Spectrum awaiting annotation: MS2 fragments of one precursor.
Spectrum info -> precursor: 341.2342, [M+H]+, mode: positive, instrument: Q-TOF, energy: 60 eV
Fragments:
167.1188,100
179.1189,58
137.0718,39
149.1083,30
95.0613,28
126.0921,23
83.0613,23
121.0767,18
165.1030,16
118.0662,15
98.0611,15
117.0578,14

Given [M+H]+, one obtains M = 341.2342 - 1.0073 = 340.2269 Da.
Exam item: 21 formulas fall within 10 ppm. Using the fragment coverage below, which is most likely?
C17H29FN4O2 -1.6 ppm, 100%
C20H28N4O +1.8 ppm, 100%
C18H33N2O2P -3.1 ppm, 100%
C19H33ClN2O -3.6 ppm, 92%
C17H32N4OS -8.1 ppm, 100%
Rather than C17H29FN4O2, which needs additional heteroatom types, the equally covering C20H28N4O is selected (+1.8 ppm, RDBE 9).
Going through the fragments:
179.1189 C10H15N2O+, loss of C10H14N2
167.1188 C9H15N2O+, loss of C11H14N2
149.1083 C9H13N2+, loss of C11H16N2O
137.0718 C7H9N2O+, loss of C13H20N2
126.0921 C7H12NO+, loss of C13H17N3
95.0613 C5H7N2+, loss of C15H22N2O
83.0613 C4H7N2+, loss of C16H22N2O
Likely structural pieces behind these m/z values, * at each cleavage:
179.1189 *CC1CCCOC1c1nccn1C
167.1188 *C1CCCOC1c1nccn1C
137.0718 *CCOC(*)c1nccn1C
126.0921 *CNCC1CCCOC1*
Hence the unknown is c1(C2(CNCC3CCCOC3c3nccn3C)CCC2)ccccn1, corresponding to C20H28N4O.
